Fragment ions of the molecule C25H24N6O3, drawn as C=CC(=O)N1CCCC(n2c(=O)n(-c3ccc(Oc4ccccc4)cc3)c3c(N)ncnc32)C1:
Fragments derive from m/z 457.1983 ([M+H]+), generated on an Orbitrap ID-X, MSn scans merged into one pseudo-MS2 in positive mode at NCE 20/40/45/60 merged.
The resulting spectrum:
intense (>30%): 55.0177 / 84.0805 / 138.0911 | moderate (5-30%): 56.0493 / 123.0301 / 150.0411 / 226.0727 / 227.0805 / 320.1145 / 457.1982 | faint (<5%): 96.0804 / 144.0556
